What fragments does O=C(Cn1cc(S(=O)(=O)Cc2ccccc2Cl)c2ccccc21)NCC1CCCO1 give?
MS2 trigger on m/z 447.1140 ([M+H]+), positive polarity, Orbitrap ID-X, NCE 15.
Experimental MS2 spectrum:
125.0148 11
254.0727 26
258.1359 8
299.0945 3
383.1514 100
447.1127 20
